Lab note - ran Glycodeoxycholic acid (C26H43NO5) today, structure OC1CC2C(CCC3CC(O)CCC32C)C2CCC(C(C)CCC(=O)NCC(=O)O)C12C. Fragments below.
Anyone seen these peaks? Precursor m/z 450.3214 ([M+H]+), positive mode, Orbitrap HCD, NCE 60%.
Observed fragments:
55.0541 [35](C4H7+) 67.0540 [46](C5H7+) 76.0390 [100](C2H6NO2+) 79.0540 [36](C6H7+) 81.0696 [89](C6H9+) 93.0697 [72](C7H9+) 95.0853 [83](C7H11+) 105.0697 [67](C8H9+) 107.0853 [90](C8H11+) 109.1010 [57](C8H13+) 119.0854 [66](C9H11+) 121.1010 [59](C9H13+) 133.1011 [67](C10H13+) 135.1168 [51](C10H15+) 145.1012 [50](C11H13+) 147.1169 [58](C11H15+) 149.1325 [31](C11H17+) 159.1169 [54](C12H15+) 161.1326 [40](C12H17+) 173.1328 [31](C13H17+)
